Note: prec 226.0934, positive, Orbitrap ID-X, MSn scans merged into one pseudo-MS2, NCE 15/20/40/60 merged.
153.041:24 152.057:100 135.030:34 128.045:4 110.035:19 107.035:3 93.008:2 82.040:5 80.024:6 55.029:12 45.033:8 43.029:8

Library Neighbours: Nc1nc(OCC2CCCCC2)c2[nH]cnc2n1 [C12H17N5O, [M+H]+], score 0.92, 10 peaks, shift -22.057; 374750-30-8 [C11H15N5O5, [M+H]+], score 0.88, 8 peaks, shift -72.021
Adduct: [M+H]+
Neutral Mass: 225.0862
Formula: C8H11N5O3
Np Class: Alkaloids / Pseudoalkaloids
Name: acyclovir
Smiles: Nc1nc(=O)c2ncn(COCCO)c2[nH]1
Reported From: Epicoccum nigrum
